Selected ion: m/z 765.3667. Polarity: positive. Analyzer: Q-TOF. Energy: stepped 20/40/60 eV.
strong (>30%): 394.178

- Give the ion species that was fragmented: [2M+Na]+
- Neutral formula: C25H25NO2
